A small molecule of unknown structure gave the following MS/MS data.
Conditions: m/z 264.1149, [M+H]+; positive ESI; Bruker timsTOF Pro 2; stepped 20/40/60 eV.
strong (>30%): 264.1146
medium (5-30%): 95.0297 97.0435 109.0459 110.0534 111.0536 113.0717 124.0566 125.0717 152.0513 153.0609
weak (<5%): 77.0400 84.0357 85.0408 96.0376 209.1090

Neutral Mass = 263.1070
Precursor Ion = C13H15FN3O2+
Fragments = 152.0513 C8H7FNO+; 124.0566 C7H7FN+; 113.0717 C5H9N2O+; 109.0459 C7H6F+; 97.0435 C6H6F+
Diagnostic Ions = 109.0459 = fluorobenzyl
Formula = C13H14FN3O2
Rdbe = 8
Groups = amide, benzene ring, pyrazole, aryl fluoride
Smiles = CCn1cc(OCC(=O)Nc2cccc(F)c2)cn1
Name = 2-[(1-ethyl-1H-pyrazol-4-yl)oxy]-N-(3-fluorophenyl)acetamide
